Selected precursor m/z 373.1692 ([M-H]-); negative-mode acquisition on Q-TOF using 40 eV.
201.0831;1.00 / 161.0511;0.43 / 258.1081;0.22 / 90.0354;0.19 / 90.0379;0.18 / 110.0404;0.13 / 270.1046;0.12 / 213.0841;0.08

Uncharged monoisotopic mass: 374.1754
Formula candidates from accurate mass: C19H23FN4O3 (+2.8 ppm), C16H28Cl2N6 (+3.3 ppm), C17H25F3N4S (+3.4 ppm), C27H22N2 (-4.9 ppm); 80 CHNOPSFCl formulas within 10 ppm
Formula: C19H23FN4O3
Peak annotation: 201.0831 C12H10FN2-; 161.0511 C9H6FN2-; 90.0354 C6H4N-
Annotated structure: COC(C)C(=O)NCC1CC(=O)N(C)C1c1cnn(-c2ccc(F)cc2)c1
